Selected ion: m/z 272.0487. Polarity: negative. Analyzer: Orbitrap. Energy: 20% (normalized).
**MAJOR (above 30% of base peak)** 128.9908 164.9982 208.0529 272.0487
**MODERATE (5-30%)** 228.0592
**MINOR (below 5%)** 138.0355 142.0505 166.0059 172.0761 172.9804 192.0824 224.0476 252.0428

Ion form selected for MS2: [M-H]-. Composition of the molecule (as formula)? C12H13ClFNO3. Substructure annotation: carboxylic acid, amide, benzene ring, aryl fluoride, aryl chloride. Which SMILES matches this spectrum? CC(C)C(NC(=O)c1cc(Cl)ccc1F)C(=O)O.
